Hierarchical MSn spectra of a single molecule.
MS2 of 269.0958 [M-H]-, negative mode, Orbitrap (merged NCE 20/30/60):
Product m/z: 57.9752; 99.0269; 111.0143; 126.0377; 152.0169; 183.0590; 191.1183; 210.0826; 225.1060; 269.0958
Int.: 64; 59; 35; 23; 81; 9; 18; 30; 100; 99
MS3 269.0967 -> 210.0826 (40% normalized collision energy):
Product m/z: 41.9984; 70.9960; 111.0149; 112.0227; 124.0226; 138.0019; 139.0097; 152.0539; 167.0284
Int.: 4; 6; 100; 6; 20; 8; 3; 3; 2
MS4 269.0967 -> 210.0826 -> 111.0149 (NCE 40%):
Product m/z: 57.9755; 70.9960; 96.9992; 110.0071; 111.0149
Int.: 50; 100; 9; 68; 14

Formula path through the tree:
C12H17N2O3S- -(C2H3O2)-> C10H14N2OS- -(C5H9NO)-> C5H5NS-
Question: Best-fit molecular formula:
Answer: C12H18N2O3S
Question: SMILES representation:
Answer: CCCN(CC(=O)O)C(=O)c1ncsc1C(C)C
